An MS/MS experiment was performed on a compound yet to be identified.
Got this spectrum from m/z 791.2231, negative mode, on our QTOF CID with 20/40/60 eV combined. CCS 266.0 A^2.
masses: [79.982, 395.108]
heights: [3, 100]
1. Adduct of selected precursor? [2M-H]-
2. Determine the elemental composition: C18H21FN2O5S
3. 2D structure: Cc1oc(S(N)(=O)=O)cc1C(=O)N(Cc1cccc(F)c1)CC1CCCO1
